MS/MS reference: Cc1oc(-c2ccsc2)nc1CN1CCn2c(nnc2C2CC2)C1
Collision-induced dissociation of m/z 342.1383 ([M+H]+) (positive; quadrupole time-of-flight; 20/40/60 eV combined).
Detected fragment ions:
> [110.006, 93]
> [122.071, 6]
> [163.098, 13]
> [164.106, 25]
> [165.114, 71]
> [178.033, 100]
> [180.036, 9]
> [342.139, 98]
Ion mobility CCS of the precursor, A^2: 173.5
